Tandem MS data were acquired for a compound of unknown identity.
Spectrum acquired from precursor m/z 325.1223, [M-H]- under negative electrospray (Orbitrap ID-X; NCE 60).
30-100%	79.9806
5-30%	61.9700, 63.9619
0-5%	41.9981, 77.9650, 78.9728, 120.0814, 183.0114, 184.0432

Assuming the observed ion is [M-H]-, M is 325.1223 + 1.0073 = 326.1296 Da.
Of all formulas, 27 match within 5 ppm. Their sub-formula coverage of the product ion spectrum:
C10H23ClN6O2S +1.2 ppm, 100%
C15H22N2O4S -1.4 ppm, 100%
C9H23N6O3PS +1.8 ppm, 100%
C12H23FN2O5S -4.9 ppm, 97%
Tied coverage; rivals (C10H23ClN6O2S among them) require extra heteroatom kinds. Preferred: C15H22N2O4S, -1.4 ppm, RDBE 6.
Taking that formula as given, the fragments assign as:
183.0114 C8H7O3S-, loss of C7H14N2O
79.9806 H2NO2S-, loss of C15H19NO2
78.9728 HNO2S-, loss of C15H20NO2
63.9619 O2S-, loss of C15H21N2O2
61.9700 NOS-, loss of C15H21NO3
The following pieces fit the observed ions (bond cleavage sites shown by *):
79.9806 *S(N)(=O)=O
78.9728 *S(N)(=O)=O
Solution: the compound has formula C15H22N2O4S and SMILES Cc1cc(C(=O)NC2CCCOCC2)cc(S(N)(=O)=O)c1C.
